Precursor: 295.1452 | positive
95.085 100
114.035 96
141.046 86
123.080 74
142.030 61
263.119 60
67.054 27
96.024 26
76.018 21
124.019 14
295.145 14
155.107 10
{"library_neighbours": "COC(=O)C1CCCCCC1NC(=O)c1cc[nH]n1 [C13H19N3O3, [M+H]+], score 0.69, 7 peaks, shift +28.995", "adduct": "[M+H]+", "candidate_formulas": "C15H19FN2O3 (-0.2 ppm), C11H18N8S (+1.4 ppm), C18H18N2O2 (+3.7 ppm), C12H20F2N2O4 (-4.0 ppm), C10H23ClN6S (-4.8 ppm); 13 CHNOPSFCl formulas within 5 ppm", "formula": "C15H19FN2O3", "smiles": "COC(=O)C1CCCCC1(C)NC(=O)c1ccc(F)cn1", "instrument": "Orbitrap ID-X, MSn scans merged into one pseudo-MS2", "collision_energy": "merged NCE 15/20/40/60"}
